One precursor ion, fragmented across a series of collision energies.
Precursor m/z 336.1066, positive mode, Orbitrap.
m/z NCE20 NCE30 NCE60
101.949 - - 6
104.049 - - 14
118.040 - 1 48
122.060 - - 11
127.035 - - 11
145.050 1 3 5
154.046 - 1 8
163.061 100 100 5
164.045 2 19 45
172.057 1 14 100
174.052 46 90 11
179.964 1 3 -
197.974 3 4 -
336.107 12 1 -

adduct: [M+H]+
fragments: 174.052 C8H7F3N+; 163.061 C7H7N4O+; 118.040 C6H4N3+; 104.049 C7H6N+
formula: C15H12F3N5O
smiles: CC(NC(=O)c1ccnc2ccnn12)c1ccc(C(F)(F)F)nc1
